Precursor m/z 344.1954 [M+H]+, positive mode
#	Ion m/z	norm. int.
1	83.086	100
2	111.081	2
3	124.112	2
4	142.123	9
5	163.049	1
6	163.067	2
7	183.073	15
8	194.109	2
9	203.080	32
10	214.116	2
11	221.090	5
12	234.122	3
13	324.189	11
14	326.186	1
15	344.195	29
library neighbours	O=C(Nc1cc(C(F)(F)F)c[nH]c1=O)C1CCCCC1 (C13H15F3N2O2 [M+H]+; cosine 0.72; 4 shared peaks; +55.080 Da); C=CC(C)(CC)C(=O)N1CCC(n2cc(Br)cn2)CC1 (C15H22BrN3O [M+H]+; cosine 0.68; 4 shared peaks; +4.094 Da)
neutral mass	343.1871
candidate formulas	C15H29F3NO2P (-2.0 ppm), C17H24F3N3O (+2.8 ppm), C11H26FN5O6 (+4.1 ppm), C17H30ClN3S (+9.4 ppm); 37 CHNOPSFCl formulas within 10 ppm
formula	C17H24F3N3O
smiles	C(F)(F)(F)c1cn2c(n1)CCC(CN(C)C(=O)C1(C)CCCC1)C2
instrument	Bruker timsTOF Pro 2
collision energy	40 eV
ccs	177.8
